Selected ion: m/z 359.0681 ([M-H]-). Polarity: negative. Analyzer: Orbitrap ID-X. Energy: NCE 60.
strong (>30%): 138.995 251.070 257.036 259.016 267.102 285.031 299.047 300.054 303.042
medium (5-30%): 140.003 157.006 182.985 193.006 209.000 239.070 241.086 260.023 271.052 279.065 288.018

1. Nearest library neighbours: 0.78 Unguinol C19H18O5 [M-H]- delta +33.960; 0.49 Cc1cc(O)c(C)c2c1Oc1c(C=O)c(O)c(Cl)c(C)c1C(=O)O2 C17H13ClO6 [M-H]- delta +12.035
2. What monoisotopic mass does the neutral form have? 360.0765
3. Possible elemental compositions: C23H11F3O (-2.3 ppm), C19H17ClO5 (-3.0 ppm), C11H22FN2O4PS2 (+3.1 ppm), C12H16N4O7S (+3.9 ppm), C14H14F2N2O7 (-4.3 ppm); 72 CHNOPSFCl formulas within 5 ppm
4. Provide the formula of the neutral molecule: C19H17ClO5
5. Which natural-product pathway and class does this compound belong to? Polyketides / Aromatic polyketides
6. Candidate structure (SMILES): c1c(O)c(Cl)c(C)c2c1Oc1c(C(C)=CC)cc(O)c(C)c1OC2=O
7. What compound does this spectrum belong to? 2-Chlorounguinol
8. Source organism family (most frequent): Trichocomaceae
